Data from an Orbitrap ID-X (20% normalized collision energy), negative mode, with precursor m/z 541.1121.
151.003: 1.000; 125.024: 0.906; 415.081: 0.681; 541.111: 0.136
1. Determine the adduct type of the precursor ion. [M-H]-
2. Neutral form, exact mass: 542.1213
3. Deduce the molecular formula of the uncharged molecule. C30H22O10
4. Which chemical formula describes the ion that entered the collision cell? C30H21O10-
5. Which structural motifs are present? ketone; phenol; benzene ring
6. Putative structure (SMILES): O=C1CC(c2ccc(O)cc2)Oc2c1c(O)cc(O)c2C1C(=O)c2c(O)cc(O)cc2OC1c1ccc(O)cc1
